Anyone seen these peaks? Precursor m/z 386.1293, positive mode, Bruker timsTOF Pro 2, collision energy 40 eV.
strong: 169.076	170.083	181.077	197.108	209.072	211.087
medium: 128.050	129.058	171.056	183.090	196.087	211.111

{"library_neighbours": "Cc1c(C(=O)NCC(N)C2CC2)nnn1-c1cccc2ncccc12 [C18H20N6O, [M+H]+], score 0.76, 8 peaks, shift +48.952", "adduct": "[M+H]+", "formula": "C18H19N5O3S", "precursor_ion": "C18H20N5O3S+", "fragments": "129.058 C9H7N+, 128.050 C9H6N+", "name": "N-(1,1-dioxo-1lambda6-thiolan-3-yl)-N,5-dimethyl-1-(quinolin-8-yl)-1H-1,2,3-triazole-4-carboxamide", "smiles": "Cc1c(C(=O)N(C)C2CCS(=O)(=O)C2)nnn1-c1cccc2cccnc12"}
